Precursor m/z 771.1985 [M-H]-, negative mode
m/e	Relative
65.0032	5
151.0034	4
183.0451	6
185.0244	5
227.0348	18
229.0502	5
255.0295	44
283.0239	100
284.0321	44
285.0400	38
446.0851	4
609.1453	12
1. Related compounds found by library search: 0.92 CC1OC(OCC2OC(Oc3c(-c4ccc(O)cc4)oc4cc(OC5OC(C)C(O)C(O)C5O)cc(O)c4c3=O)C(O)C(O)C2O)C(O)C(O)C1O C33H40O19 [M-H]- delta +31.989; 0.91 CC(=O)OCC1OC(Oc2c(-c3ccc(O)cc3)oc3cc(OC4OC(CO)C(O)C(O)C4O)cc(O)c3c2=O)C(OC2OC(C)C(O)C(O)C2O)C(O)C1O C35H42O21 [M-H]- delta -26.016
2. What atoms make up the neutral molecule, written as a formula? C33H40O21
3. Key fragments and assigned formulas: 609.1453 C27H29O16-, 285.0400 C15H9O6-, 284.0321 C15H8O6-, 283.0239 C15H7O6-, 255.0295 C14H7O5-
4. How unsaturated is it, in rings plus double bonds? 14
5. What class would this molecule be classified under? Phenylpropanoids and polyketides > Flavonoids
6. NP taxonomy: Shikimates and Phenylpropanoids; Flavonoids; Flavonols
7. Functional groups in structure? phenol; alcohol; glycoside; benzene ring
8. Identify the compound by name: Kaempferol 3-sophoroside-7-glucoside
9. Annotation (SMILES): O=c1c(OC2OC(CO)C(O)C(O)C2OC2OC(CO)C(O)C(O)C2O)c(-c2ccc(O)cc2)oc2cc(OC3OC(CO)C(O)C(O)C3O)cc(O)c12
10. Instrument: Orbitrap ID-X, MSn scans merged into one pseudo-MS2
11. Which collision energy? merged NCE 20/30/40/60
